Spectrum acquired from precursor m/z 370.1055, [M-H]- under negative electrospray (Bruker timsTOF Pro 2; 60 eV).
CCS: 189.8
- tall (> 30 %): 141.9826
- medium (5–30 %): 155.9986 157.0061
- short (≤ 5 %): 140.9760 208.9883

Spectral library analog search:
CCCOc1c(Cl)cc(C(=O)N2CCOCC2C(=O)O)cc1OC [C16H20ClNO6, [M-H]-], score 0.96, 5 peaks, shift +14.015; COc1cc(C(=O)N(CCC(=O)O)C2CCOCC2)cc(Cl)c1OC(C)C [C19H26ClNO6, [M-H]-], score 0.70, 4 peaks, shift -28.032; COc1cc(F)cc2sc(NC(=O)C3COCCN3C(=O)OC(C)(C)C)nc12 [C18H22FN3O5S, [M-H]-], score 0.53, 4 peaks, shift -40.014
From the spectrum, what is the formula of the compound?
C17H22ClNO6
Give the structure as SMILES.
COc1cc(C(=O)N2CCOCC2C(=O)O)cc(Cl)c1OCC(C)C
What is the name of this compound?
4-[3-chloro-5-methoxy-4-(2-methylpropoxy)benzoyl]morpholine-3-carboxylic acid
